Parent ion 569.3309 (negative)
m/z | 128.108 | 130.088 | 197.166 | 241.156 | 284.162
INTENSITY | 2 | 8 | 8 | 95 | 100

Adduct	[2M-H]-
Formula	C13H23N3O4
Rdbe	4
Groups	carboxylic acid, amide, urea, piperidine
Smiles	CC(C)CC(NC(=O)C1CCCN(C(N)=O)C1)C(=O)O
Instrument	Bruker timsTOF Pro 2
Collision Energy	20/40/60 eV combined
Ccs	236.4
